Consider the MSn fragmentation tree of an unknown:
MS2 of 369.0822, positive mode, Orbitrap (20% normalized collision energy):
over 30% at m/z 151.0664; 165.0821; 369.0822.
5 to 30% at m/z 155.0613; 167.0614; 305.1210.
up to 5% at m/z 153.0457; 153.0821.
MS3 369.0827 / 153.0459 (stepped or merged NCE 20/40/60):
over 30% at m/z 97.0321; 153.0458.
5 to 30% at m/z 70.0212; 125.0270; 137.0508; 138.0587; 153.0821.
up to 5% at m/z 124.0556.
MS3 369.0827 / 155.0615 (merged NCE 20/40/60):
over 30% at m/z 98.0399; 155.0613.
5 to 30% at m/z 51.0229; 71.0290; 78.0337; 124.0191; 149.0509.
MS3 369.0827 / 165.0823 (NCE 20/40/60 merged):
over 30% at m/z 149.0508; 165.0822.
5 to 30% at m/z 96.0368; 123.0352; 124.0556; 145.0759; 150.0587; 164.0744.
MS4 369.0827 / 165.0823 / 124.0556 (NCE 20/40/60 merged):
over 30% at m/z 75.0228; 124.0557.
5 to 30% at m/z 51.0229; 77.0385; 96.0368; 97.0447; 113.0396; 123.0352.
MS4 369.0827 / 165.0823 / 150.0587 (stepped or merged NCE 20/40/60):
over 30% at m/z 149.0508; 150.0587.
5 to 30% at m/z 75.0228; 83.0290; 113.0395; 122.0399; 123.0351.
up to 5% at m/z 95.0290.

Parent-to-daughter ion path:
C15H15F2N4O3S+, minus C8H9FN2O2S gives C7H6FN2O+
C15H15F2N4O3S+, minus C8H7FN2O2S gives C7H8FN2O+
C15H15F2N4O3S+, minus C6H5FN2O3S gives C9H10FN2+, minus C2H3N gives C7H7FN+
C15H15F2N4O3S+, minus C6H5FN2O3S gives C9H10FN2+, minus CH3 gives C8H7FN2+
Question: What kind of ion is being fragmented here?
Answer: [M+H]+
Question: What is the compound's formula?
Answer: C15H14F2N4O3S
Question: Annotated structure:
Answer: c1(C(=O)NCCN2c3cc(F)ccc3N(C)S2(=O)=O)ccncc1F
